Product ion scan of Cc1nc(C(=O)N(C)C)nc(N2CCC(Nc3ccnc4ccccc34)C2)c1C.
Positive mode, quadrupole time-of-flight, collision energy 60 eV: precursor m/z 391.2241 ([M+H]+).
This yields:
strong: 105.0450 [C6H5N2+], 106.0657, 130.0655 [C9H8N+], 133.0765 [C8H9N2+], 145.0766 [C9H9N2+], 146.0725 [C8H8N3+], 147.0924 [C9H11N2+], 157.0767 [C10H9N2+], 169.0766 [C11H9N2+], 174.1031 [C10H12N3+], 290.1402 [C17H16N5+]
medium: 132.0683 [C8H8N2+], 134.0716 [C7H8N3+], 142.0528 [C9H6N2+], 156.0680 [C10H8N2+], 159.0797, 170.0750, 174.0667 [C9H8N3O+], 195.0930 [C13H11N2+], 197.1073 [C13H13N2+]
CCS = 196.2
